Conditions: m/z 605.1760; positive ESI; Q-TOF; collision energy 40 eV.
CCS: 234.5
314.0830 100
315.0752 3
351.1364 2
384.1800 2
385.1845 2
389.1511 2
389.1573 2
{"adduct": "[2M+Na]+", "formula": "C15H17NO3S", "fragments": "314.0830 C15H17NNaO3S+"}
